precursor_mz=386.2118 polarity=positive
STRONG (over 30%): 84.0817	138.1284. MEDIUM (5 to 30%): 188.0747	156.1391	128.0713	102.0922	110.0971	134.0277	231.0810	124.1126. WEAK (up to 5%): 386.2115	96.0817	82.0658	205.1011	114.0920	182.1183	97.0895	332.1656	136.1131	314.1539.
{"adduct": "[M+H]+", "neutral_mass": "385.2035", "candidate_formulas": "C11H31N9O2S2 (+0.8 ppm), C18H31N3O4S (+2.6 ppm), C22H23N7 (+7.9 ppm); 58 CHNOPSFCl formulas within 10 ppm", "formula": "C18H31N3O4S", "smiles": "O=C(NC1CCCN(S(=O)(=O)C2CC2)C1)N1CCCC(OC2CCC2)C1", "instrument": "Bruker timsTOF Pro 2", "collision_energy": "40 eV", "ccs": "188.3"}
